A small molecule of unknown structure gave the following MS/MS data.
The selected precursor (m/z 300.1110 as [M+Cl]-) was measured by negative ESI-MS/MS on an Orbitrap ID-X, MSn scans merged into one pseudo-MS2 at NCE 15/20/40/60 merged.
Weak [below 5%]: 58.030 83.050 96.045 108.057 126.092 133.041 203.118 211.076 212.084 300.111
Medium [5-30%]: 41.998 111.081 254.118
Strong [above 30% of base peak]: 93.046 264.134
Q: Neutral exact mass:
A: 265.1426
Q: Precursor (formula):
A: C13H19ClN3O3-
Q: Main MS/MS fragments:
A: 264.134 C13H18N3O3-, 93.046 C5H5N2-, 41.998 CNO-
Q: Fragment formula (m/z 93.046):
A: C5H5N2-
Q: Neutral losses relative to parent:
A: ClH (hydrogen chloride) to 264.134
Q: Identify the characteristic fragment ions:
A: 41.998 = cyanate
Q: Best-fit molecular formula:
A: C13H19N3O3
Q: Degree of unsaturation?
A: 6
Q: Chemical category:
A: Organoheterocyclic compounds / Pyridines and derivatives
Q: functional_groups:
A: amide; pyridine
Q: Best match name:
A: pyroxamide
Q: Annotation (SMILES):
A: O=C(CCCCCCC(=O)Nc1cccnc1)NO
